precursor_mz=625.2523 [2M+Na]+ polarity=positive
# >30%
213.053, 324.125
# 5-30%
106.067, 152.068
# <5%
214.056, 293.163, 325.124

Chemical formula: C17H19NO4. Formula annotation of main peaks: 152.068 C6H11NNaO2+, 106.067 C7H8N+. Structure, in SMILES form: O=C(O)C1CCCCN1C(=O)CCc1cc2ccccc2o1. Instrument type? Bruker timsTOF Pro 2. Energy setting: 60 eV. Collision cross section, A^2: 229.6.
